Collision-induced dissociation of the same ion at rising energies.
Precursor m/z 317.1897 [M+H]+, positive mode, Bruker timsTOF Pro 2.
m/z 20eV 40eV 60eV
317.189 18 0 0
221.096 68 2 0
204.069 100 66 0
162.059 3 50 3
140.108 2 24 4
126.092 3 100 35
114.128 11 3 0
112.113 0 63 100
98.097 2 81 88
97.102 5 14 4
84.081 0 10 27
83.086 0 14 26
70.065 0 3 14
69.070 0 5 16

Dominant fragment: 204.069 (C8H14NO3S+) at low energy, 112.113 (C7H14N+) at high energy.
{"formula": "C15H28N2O3S", "smiles": "CC1CCC(NS(=O)(=O)CC(=O)N2CCCC(C)C2)CC1"}
